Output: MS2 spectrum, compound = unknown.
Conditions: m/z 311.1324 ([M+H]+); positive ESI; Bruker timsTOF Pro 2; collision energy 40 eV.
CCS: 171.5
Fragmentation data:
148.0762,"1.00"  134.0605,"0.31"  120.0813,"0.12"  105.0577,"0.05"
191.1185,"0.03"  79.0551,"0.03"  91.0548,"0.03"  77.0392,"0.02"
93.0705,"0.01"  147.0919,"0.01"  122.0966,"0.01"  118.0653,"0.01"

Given [M+H]+, one obtains M = 311.1324 - 1.0073 = 310.1251 Da.
Entry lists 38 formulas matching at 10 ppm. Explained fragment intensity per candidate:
C14H16F2N4O2 +3.2 ppm, 100%
C13H18N4O5 -8.4 ppm, 100%
C9H14F4N8 -8.5 ppm, 100%
Peak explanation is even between C14H16F2N4O2 and C13H18N4O5. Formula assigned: C14H16F2N4O2 (+3.2 ppm, RDBE 8).
Identify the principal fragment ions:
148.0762 C9H10NO+, loss of C5H7F2N3O
134.0605 C8H8NO+, loss of C6H9F2N3O
120.0813 C8H10N+, loss of C6H7F2N3O2
Result: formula C14H16F2N4O2, SMILES n1oc(C(F)F)nc1C(C)NC(=O)c1ccc(N(C)C)cc1
